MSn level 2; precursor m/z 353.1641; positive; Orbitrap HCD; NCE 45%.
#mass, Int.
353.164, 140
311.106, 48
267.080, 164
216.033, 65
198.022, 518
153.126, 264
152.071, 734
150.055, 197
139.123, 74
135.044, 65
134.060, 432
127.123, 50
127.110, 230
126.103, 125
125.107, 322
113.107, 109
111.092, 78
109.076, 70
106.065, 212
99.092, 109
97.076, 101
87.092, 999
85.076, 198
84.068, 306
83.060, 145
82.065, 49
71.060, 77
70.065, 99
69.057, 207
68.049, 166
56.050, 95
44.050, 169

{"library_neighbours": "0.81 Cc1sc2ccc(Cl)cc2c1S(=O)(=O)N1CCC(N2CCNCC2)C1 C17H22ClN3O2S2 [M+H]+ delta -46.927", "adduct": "[M+H]+", "candidate_formulas": "C16H24N4O3S (-0.3 ppm), C17H17FN8 (+2.3 ppm), C13H22F2N4O5 (+2.8 ppm), C18H25ClN2O3 (+4.1 ppm); 27 CHNOPSFCl formulas within 5 ppm", "formula": "C16H24N4O3S", "smiles": "Cc1ccc(S(=O)(=O)N2CCC(N3CCNCC3)C2)cc1C(N)=O"}
